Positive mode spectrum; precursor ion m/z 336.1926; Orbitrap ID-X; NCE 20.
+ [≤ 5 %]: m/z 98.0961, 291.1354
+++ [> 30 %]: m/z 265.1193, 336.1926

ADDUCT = [M+H]+
NEUTRAL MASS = 335.1858
FORMULA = C18H21N7
GROUPS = tertiary amine, aniline nitrogen, benzene ring, piperazine, pyrimidine
SMILES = CCN1CCN(c2nc(Nc3ccccc3)c3nccnc3n2)CC1
